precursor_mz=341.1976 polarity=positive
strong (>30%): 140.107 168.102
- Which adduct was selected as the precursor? [M+H]+
- Neutral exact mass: 340.1899
- what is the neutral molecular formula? C19H24N4O2
- Assigned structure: N1(CC(=O)Nc2c(C)n[nH]c2-c2ccccc2)CCCCCCC1=O
- Instrument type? Bruker timsTOF Pro 2
- Energy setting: 20 eV
- Collision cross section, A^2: 177.9
